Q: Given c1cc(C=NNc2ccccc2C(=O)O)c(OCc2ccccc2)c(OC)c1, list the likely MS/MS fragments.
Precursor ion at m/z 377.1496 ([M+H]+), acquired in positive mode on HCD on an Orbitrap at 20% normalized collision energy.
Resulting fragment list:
91.054:100 359.139:51 227.106:47 227.094:37 286.095:35 94.065:29 197.107:27 138.055:26
